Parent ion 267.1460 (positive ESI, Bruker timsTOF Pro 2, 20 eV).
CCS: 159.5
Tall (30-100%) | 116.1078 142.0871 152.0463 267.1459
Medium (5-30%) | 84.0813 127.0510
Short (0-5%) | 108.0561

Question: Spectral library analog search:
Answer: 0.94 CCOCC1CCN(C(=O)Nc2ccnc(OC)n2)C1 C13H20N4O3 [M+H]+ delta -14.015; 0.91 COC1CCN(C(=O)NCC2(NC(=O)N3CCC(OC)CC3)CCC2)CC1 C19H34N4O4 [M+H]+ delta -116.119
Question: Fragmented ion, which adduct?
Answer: [M+H]+
Question: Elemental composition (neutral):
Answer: C12H18N4O3
Question: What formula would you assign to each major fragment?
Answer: 152.0463 C6H6N3O2+; 142.0871 C7H12NO2+; 127.0510 C5H7N2O2+; 116.1078 C6H14NO+; 84.0813 C5H10N+
Question: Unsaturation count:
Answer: 6
Question: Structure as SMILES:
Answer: COc1nccc(NC(=O)N2CCCC(OC)C2)n1
